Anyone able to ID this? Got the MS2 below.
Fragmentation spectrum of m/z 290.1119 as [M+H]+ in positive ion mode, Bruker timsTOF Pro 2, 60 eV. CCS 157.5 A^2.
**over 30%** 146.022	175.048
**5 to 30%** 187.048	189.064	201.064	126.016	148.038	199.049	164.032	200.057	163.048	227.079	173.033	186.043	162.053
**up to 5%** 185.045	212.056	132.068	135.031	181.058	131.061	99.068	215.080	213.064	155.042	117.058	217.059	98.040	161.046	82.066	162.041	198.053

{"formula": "C12H14F3N3O2", "smiles": "NC(=O)C1(O)CCCN(c2cc(C(F)(F)F)ccn2)C1"}
